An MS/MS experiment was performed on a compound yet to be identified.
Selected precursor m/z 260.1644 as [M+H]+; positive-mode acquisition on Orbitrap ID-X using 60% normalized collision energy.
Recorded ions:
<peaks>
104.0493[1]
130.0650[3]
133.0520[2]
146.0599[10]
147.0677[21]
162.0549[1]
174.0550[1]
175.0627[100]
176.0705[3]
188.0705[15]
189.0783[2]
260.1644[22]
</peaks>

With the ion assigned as [M+H]+, the free molecule has mass 260.1644 - 1.0073 = 259.1571.
Mass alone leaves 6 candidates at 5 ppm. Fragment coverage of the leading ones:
C16H21NO2 -0.4 ppm, 100%
C11H22ClN5 +2.9 ppm, 0%
C9H21N7S -3.1 ppm, 0%
The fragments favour C16H21NO2 (-0.4 ppm; RDBE 7).
Fragment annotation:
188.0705 C11H10NO2+, loss of C5H12
175.0627 C10H9NO2+, loss of C6H13
147.0677 C9H9NO+, loss of C7H13O
146.0599 C9H8NO+, loss of C7H14O
Rough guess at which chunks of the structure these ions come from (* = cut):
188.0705 *CCc1[nH]c2ccccc2c(=O)c1O
175.0627 *Cc1[nH]c2ccccc2c(=O)c1O
146.0599 *c1[nH]c2ccccc2c(=O)c1*
Into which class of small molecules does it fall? Organoheterocyclic compounds > Quinolines and derivatives
Organism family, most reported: Pseudomonadaceae
The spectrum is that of 2-HEPTYL-3-HYDROXY-4-QUINOLONE, C16H21NO2, SMILES CCCCCCCc1[nH]c2ccccc2c(=O)c1O.
